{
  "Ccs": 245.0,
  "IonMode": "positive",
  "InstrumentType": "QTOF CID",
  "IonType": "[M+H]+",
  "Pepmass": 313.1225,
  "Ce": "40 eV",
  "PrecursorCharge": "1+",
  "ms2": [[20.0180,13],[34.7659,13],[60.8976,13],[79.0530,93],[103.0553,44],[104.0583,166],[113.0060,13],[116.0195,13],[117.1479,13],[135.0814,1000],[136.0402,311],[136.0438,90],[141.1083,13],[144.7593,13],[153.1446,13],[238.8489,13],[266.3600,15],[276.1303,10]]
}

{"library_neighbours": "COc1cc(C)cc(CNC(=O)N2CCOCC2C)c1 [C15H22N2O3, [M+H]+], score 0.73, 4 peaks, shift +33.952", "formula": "C14H20N2O4S", "smiles": "c1(C)cc(CNC(=O)N2CCS(=O)(=O)CC2)cc(OC)c1"}
